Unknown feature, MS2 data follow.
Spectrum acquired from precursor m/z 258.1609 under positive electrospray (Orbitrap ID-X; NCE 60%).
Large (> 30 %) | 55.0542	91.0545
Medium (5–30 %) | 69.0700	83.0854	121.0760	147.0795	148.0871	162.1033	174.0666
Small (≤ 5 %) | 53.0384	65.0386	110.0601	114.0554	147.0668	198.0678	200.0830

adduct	[M+H]+
formula	C15H19N3O
smiles	Cc1cccn2c(NC(=O)C(C)C3CCC3)cnc12
